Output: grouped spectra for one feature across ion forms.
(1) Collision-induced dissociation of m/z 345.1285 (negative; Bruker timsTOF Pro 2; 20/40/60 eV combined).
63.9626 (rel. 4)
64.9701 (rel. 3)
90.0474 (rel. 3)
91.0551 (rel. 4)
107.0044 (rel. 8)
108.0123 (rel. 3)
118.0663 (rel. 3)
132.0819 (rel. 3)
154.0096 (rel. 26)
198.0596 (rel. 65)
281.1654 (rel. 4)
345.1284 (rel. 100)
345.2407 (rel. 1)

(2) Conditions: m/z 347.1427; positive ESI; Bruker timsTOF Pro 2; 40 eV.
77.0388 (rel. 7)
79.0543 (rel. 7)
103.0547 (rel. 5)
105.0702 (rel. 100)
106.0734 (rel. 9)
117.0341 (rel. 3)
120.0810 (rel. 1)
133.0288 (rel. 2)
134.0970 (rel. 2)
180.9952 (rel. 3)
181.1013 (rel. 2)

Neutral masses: 346.1358 from 345.1285 as [M-H]-, 346.1354 from 347.1427 as [M+H]+.
{"formula": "C18H22N2O3S", "fragments": "from the [M+H]+ precursor, 105.0702 C8H9+, 103.0547 C8H7+, 79.0543 C6H7+, 77.0388 C6H5+", "smiles": "CCNS(=O)(=O)c1ccc(CC(=O)NCc2cccc(C)c2)cc1"}
